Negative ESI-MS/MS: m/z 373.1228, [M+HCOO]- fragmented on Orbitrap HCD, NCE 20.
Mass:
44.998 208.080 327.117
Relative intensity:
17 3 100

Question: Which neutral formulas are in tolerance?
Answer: C18H20N2O2S (+0.1 ppm), C26H16 (-1.8 ppm), C15H24ClF3S (+2.0 ppm), C14H23ClF2O4 (-2.1 ppm), C12H23Cl2FN4O (+4.0 ppm); 30 CHNOPSFCl formulas within 5 ppm
Question: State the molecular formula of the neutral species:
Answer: C18H20N2O2S
Question: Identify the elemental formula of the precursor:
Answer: C19H21N2O4S-
Question: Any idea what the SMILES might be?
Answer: CN(C)C(=O)c1cc2c(s1)CCC(C(=O)Nc1ccccc1)C2
Question: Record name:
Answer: N2,N2-DIMETHYL-N5-PHENYL-4,5,6,7-TETRAHYDRO-1-BENZOTHIOPHENE-2,5-DICARBOXAMIDE
